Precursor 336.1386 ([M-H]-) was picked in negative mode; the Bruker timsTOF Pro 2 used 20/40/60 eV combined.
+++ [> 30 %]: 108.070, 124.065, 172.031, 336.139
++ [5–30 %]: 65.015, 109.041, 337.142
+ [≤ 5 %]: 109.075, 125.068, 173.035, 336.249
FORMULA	C16H23N3O3S
GROUPS	alcohol; aniline nitrogen; sulfonamide; benzene ring; imidazole
SMILES	C(C)C(O)CN(c1ccccc1)S(=O)(=O)c1c[nH]c(C(C)C)n1
